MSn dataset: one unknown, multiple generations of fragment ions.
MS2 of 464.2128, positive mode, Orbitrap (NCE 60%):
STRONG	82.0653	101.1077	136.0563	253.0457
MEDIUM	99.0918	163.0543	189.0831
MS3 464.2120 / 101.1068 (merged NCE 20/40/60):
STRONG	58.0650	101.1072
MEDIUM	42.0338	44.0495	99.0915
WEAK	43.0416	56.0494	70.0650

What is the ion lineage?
C22H31FN5O3S+, minus C17H18FN3O3S gives C5H13N2+
Precursor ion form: [M+H]+. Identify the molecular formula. C22H30FN5O3S. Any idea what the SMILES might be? Cc1nn(-c2ccc(F)cc2)c(C)c1S(=O)(=O)N1CCC(C(=O)N2CCN(C)CC2)CC1. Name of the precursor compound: 1-(1-{[1-(4-FLUOROPHENYL)-3,5-DIMETHYL-1H-PYRAZOL-4-YL]SULFONYL}PIPERIDINE-4-CARBONYL)-4-METHYLPIPERAZINE.
